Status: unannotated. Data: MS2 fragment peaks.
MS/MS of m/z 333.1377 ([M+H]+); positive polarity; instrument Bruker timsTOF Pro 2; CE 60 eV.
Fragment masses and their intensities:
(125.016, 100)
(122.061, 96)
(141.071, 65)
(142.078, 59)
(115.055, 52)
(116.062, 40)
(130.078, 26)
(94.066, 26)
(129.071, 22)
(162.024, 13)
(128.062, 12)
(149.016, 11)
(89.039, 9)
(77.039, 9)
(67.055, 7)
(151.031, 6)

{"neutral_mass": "332.1292", "precursor_ion": "C18H22ClN2O2+", "fragments": "142.078 C11H10+, 141.071 C11H9+, 125.016 C7H6Cl+, 122.061 C7H8NO+, 115.055 C9H7+", "diagnostic_ions": "125.016 = chlorobenzyl", "formula": "C18H21ClN2O2", "rdbe": "9", "groups": "amide; alcohol; benzene ring; pyrrolidine; aryl chloride", "smiles": "c1cc(Cl)ccc1C1CN(C(=O)c2ccc(C)n2C)CC1CO"}
